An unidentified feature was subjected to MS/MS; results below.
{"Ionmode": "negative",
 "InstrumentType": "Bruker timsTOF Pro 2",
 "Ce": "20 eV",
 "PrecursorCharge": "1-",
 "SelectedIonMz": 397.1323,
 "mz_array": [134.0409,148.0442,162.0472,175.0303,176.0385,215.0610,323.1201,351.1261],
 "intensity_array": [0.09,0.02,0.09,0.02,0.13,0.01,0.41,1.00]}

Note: [M+HCOO]- assumed; M = 397.1323 - 44.9982 = 352.1341 Da.
My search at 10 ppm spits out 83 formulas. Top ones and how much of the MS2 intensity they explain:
C10H19F2N8O2P +1.2 ppm, 100%
C19H17FN4O2 +1.5 ppm, 100%
C9H15F3N10O2 +2.7 ppm, 100%
C19H20N4OS -4.8 ppm, 100%
The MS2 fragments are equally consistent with C19H17FN4O2 and with C9H15F3N10O2; C19H17FN4O2 is the formula (+1.5 ppm, RDBE 13).
Consistent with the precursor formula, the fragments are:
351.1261 C19H16FN4O2-, loss of formic acid from the adduct (CH2O2)
162.0472 C8H5FN3-, loss of C12H13NO4
It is 1-(4-fluorophenyl)-N-[(4R)-8-methyl-3,4-dihydro-2H-1-benzopyran-4-yl]-1H-1,2,3-triazole-4-carboxamide, C19H17FN4O2; SMILES string Cc1cccc2c1OCCC2NC(=O)c1cn(-c2ccc(F)cc2)nn1.
